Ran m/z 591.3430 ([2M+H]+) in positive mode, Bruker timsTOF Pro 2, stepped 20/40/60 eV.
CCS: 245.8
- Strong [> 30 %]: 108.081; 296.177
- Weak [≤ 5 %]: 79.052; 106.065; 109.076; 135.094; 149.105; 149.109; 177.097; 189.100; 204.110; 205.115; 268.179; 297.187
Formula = C18H21N3O
Smiles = Cc1cncc(CN2CCNC(=O)C2c2ccccc2C)c1
Name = 3-(2-methylphenyl)-4-[(5-methylpyridin-3-yl)methyl]piperazin-2-one
